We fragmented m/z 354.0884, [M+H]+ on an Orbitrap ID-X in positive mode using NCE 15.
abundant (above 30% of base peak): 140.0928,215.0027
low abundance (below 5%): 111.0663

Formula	C15H17Cl2N5O
Smiles	Clc1ccc2c(c1Cl)OCCCC2NCc1nnnn1C1CC1
